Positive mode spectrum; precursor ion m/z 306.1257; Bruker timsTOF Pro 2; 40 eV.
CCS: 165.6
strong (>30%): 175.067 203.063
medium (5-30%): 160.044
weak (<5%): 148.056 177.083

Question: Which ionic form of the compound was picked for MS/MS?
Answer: [M+H]+
Question: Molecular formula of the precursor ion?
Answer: C15H17FN3O3+
Question: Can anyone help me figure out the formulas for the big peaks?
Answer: 203.063 C11H8FN2O+; 175.067 C10H8FN2+; 160.044 C9H5FN2+
Question: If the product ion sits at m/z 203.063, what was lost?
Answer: C4H9NO2
Question: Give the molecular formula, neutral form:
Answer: C15H16FN3O3
Question: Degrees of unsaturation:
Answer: 9
Question: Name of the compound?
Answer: 2-[1-(7-fluoro-2,3-dimethylquinoxalin-5-yl)-N-methylformamido]propanoic acid
Question: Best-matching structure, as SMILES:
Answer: Cc1nc2cc(F)cc(C(=O)N(C)C(C)C(=O)O)c2nc1C
